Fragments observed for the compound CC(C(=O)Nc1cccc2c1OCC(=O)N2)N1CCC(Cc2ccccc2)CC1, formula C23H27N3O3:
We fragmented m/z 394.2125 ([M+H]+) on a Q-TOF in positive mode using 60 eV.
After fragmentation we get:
MAJOR:
91.055 [C7H7+]; 202.159 [C14H20N+]
MODERATE:
84.081 [C5H10N+]; 96.081 [C6H10N+]; 110.097 [C7H12N+]; 117.070 [C9H9+]; 131.086 [C10H11+]
Ion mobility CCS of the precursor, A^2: 208.5
